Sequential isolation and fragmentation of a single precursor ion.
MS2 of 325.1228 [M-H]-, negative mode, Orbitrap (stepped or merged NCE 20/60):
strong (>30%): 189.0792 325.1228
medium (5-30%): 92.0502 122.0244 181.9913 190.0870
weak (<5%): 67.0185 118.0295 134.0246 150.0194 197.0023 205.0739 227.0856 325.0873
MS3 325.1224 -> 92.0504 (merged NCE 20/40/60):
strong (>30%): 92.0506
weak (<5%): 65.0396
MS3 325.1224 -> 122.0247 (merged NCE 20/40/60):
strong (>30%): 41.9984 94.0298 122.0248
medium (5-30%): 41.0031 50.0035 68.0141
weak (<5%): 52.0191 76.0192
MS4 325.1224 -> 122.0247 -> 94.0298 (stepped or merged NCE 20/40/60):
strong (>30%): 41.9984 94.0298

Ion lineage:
C15H21N2O4S- -(C9H15NO4S)-> C6H6N-
1. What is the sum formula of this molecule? C15H22N2O4S
2. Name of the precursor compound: N-[4-(tert-butylsulfamoyl)phenyl]oxolane-2-carboxamide
3. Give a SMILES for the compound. CC(C)(C)NS(=O)(=O)c1ccc(NC(=O)C2CCCO2)cc1
